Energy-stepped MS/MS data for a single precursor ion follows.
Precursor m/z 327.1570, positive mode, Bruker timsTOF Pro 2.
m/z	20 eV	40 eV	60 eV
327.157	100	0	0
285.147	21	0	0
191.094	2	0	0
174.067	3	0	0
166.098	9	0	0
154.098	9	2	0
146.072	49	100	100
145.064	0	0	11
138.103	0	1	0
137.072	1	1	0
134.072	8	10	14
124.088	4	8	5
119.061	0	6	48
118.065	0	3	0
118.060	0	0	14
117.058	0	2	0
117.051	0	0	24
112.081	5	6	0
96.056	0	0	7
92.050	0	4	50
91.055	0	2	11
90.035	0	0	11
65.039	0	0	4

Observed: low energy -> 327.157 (C16H19N6O2+) base peak; high energy -> 146.072 (C8H8N3+) base peak.
What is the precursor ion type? [M+H]+. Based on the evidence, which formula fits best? C16H18N6O2. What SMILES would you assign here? CCN1CC(c2noc(Cn3ncc4cc(C)cnc43)n2)CC1=O.
